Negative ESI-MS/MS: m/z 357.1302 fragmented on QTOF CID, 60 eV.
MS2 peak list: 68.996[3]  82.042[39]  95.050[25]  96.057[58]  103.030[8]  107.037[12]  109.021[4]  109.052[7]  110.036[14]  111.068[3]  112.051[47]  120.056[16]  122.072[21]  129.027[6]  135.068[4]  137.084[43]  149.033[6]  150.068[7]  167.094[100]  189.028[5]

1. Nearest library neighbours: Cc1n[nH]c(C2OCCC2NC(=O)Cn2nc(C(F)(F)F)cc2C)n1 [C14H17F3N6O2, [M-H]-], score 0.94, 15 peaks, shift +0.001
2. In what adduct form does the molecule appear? [M-H]-
3. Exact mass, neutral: 358.1365
4. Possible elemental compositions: C14H17F3N6O2 (+2.7 ppm), C14H26ClF2N2O2P (-3.8 ppm), C15H25ClF2O5 (+4.5 ppm); 89 CHNOPSFCl formulas within 10 ppm
5. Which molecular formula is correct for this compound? C14H17F3N6O2
6. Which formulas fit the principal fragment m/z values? 167.094 C7H11N4O-, 150.068 C7H8N3O-, 137.084 C6H9N4-, 122.072 C6H8N3-, 120.056 C6H6N3-, 112.051 C4H6N3O-, 110.036 C4H4N3O-, 103.030 C6H3N2-
7. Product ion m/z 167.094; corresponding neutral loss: C7H5F3N2O
8. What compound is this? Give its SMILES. c1(C(F)(F)F)nn(CC(=O)NC2CCOC2c2nc(C)n[nH]2)cc1C
